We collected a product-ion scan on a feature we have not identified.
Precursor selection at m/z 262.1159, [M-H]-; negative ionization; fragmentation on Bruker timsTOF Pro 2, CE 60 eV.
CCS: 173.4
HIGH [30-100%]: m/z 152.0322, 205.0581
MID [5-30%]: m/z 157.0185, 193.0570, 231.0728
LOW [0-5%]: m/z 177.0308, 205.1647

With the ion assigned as [M-H]-, the free molecule has mass 262.1159 + 1.0073 = 263.1232.
Even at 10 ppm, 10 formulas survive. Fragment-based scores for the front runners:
C8H17N5O5 +0.8 ppm, 92%
C14H15F2N3 -0.9 ppm, 97%
C9H21N5S2 -2.5 ppm, 92%
C9H13N9O -4.3 ppm, 92%
Peak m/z 157.0185 is consistent with C9H2FN2-, a subformula of C14H15F2N3 but not of C8H17N5O5.
Most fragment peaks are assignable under C14H15F2N3, so it is kept (-0.9 ppm, RDBE 8).
Taking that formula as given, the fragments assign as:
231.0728 C13H9F2N2-, loss of CH5N
205.0581 C11H7F2N2-, loss of C3H7N
193.0570 C10H7F2N2-, loss of C4H7N
157.0185 C9H2FN2-, loss of C5H12FN
Possible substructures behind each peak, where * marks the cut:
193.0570 *C(*)c1ncc(-c2ccc(F)c(F)c2)[nH]1
Output: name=4-[5-(3,4-difluorophenyl)-1H-imidazol-2-yl]piperidine; formula=C14H15F2N3; smiles=Fc1ccc(-c2cnc(C3CCNCC3)[nH]2)cc1F
